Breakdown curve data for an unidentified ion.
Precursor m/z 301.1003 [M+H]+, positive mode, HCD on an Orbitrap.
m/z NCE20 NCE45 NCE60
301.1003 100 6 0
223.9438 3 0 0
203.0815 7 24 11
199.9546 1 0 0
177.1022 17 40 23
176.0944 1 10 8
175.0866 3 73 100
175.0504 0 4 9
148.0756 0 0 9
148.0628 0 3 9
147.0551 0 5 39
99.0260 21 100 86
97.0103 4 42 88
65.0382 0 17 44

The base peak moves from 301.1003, C16H17N2O2S+, at the lowest energy to 175.0866, C10H11N2O+, at the highest.
{"fragments": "203.0815 C11H11N2O2+; 177.1022 C10H13N2O+; 176.0944 C10H12N2O+; 175.0866 C10H11N2O+; 147.0551 C8H7N2O+; 99.0260 C5H7S+; 97.0103 C5H5S+", "formula": "C16H16N2O2S", "smiles": "CCN1C(=O)Cc2cc(NC(=O)Cc3cccs3)ccc21"}
